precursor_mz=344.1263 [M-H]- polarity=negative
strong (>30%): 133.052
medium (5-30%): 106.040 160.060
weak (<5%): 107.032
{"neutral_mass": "345.1338", "formula": "C18H15N7O", "precursor_ion": "C18H14N7O-", "fragments": "106.040 C5H4N3-", "smiles": "O=C(NCc1ccnc2ccccc12)Nc1cccnc1-n1cncn1", "instrument": "Bruker timsTOF Pro 2", "collision_energy": "60 eV", "ccs": "193.6"}
